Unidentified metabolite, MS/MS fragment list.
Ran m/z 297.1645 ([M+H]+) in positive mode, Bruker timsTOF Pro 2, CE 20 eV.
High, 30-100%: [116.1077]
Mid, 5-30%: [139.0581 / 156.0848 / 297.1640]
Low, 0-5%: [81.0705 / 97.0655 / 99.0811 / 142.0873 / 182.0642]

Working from [M+H]+: M = 297.1645 - 1.0073 = 296.1572 Da.
Mass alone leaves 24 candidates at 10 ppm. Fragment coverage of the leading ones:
C12H25FN2O3S +0.8 ppm, 81%
C15H24N2O2S +4.6 ppm, 100%
C12H20N6O3 -8.3 ppm, 90%
C8H21FN8OS +9.8 ppm, 100%
Result: C15H24N2O2S (+4.6 ppm, RDBE 5). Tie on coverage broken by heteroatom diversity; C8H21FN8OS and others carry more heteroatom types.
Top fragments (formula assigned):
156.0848 C8H14NS+, loss of C7H11NO2
142.0873 C7H12NO2+, loss of C8H13NS
139.0581 C8H11S+, loss of C7H14N2O2
116.1077 C6H14NO+, loss of C9H11NOS
99.0811 C6H11O+, loss of C9H14N2OS
97.0655 C6H9O+, loss of C9H16N2OS
81.0705 C6H9+, loss of C9H16N2O2S
Parts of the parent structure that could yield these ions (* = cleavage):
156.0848 *NC(C)Cc1ccc(C)s1
142.0873 *C(=O)NCCC1CCCO1
139.0581 *C(C)Cc1ccc(C)s1
116.1077 *NCCC1CCCO1
Formula C15H24N2O2S - structure Cc1ccc(CC(C)NC(=O)NCCC2CCCO2)s1.
